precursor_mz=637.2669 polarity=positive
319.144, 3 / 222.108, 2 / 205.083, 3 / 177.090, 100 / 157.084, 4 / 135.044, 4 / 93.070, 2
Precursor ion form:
[2M+H]+
Molecular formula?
C13H17F3N4O2
Best-matching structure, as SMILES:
Nc1nnc(CNC(=O)C23CCC(C(F)(F)F)(CC2)CC3)o1
Instrument:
Bruker timsTOF Pro 2
Collision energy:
60 eV
CCS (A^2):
248.8
